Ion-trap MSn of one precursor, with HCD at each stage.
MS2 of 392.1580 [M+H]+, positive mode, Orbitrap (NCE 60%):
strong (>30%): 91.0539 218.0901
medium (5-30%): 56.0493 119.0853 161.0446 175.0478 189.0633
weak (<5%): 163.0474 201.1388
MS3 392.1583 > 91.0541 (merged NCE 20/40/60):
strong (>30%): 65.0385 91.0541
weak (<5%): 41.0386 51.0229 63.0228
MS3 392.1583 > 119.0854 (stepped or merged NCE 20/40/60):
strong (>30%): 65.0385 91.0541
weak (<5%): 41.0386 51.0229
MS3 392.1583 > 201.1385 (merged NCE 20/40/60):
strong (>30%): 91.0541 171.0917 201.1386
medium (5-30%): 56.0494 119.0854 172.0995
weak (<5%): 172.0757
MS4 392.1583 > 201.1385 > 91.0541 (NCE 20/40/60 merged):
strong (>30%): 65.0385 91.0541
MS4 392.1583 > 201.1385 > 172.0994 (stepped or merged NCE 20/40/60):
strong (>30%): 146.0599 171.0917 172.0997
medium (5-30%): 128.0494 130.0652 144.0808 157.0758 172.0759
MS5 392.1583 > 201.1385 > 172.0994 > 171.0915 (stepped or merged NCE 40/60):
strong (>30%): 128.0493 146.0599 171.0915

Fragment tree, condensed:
C20H21F3N3O2+ -(C13H14F3N3O2)-> C7H7+
C20H21F3N3O2+ -(C11H10F3N3O2)-> C9H11+
C20H21F3N3O2+ -(C7H4F3NO2)-> C13H17N2+ -(C6H10N2)-> C7H7+
C20H21F3N3O2+ -(C7H4F3NO2)-> C13H17N2+ -(C2H5)-> C11H12N2+ -(H)-> C11H11N2+
Q: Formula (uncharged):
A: C20H20F3N3O2
Q: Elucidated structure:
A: CCC(C(=O)N1CCN(c2ccnc(C(F)(F)F)c2)C(=O)C1)c1ccccc1
Q: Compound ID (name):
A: 4-(2-Phenylbutanoyl)-1-[2-(trifluoromethyl)pyridin-4-yl]piperazin-2-one
